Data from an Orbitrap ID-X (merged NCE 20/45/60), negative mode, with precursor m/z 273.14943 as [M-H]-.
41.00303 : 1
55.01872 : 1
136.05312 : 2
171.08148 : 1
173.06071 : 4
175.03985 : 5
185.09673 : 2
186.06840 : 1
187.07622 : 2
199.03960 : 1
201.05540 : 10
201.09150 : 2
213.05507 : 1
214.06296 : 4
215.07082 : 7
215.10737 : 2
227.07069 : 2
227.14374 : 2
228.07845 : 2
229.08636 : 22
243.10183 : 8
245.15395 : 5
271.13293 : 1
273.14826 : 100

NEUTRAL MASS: 274.1569
FORMULA: C17H22O3
FRAGMENTS: 245.15395 C16H21O2-, 243.10183 C15H15O3-, 229.08636 C14H13O3-, 215.07082 C13H11O3-, 201.05540 C12H9O3-, 175.03985 C10H7O3-, 173.06071 C11H9O2-
CLASS: Organic oxygen compounds > Organooxygen compounds > Carbonyl compounds
SMILES: CCC(C)C=C(C)C=Cc1cc(O)c(C)c(O)c1C=O
NAME: 6-[(1E,3E,5S)-3,5-dimethylhepta-1,3-dienyl]-2,4-dihydroxy-3-methylbenzaldehyde
